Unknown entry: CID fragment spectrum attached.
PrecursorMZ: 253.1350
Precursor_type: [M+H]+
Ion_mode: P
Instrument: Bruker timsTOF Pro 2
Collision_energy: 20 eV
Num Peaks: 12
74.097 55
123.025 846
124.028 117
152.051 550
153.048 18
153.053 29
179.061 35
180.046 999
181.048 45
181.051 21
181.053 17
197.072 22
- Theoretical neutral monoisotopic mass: 252.1274
- Annotated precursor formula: C13H18FN2O2+
- Annotate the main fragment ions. 180.046 C9H7FNO2+; 152.051 C8H7FNO+; 123.025 C7H4FO+
- Which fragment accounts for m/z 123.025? C7H4FO+
- Formula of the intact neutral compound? C13H17FN2O2
- Which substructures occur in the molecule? amide, benzene ring, aryl fluoride
- Give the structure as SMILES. CC(C)(C)NC(=O)CNC(=O)c1ccc(F)cc1
- Compound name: N-tert-butyl-2-[(4-fluorophenyl)formamido]acetamide
